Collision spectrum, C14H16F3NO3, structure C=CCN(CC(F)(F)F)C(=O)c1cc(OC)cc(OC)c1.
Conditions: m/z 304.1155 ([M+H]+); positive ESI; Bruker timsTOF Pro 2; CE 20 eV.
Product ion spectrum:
> <137.060, 5> "C8H9O2+"
> <151.076, 5>
> <164.084, 2>
> <165.055, 96> "C9H9O3+"
> <177.092, 5>
> <179.107, 11>
> <205.086, 22> "C12H13O3+"
> <246.075, 3> "C11H11F3NO2+"
> <276.084, 5> "C12H13F3NO3+"
> <304.116, 100> "C14H17F3NO3+"
CCS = 163.1
